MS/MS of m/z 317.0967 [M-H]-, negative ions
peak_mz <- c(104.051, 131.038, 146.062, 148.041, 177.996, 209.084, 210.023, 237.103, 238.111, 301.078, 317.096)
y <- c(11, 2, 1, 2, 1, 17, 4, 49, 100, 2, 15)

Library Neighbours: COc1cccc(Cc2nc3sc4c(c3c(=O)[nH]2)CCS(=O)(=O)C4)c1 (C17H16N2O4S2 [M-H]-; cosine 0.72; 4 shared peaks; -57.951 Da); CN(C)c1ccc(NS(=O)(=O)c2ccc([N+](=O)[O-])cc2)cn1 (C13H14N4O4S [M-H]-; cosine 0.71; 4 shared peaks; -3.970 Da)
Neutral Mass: 318.1038
Candidate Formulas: C16H18N2O3S (+0.5 ppm), C13H16F2N2O5 (+3.9 ppm), C15H23ClO3S (-5.2 ppm), C14H15FN6S (-7.3 ppm), C9H18F3N4O3P (-9.1 ppm); 64 CHNOPSFCl formulas within 10 ppm
Formula: C16H18N2O3S
Fragments: 238.111 C15H14N2O-, 237.103 C15H13N2O-, 210.023 C9H8NO3S-, 209.084 C14H11NO-, 104.051 C7H6N-
Groups: amide, sulfone, primary amine, benzene ring
Smiles: c1(S(C)(=O)=O)cc(NC(=O)c2cccc(CN)c2)ccc1C
Instrument: Bruker timsTOF Pro 2
Collision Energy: 40 eV
Ccs: 181.5
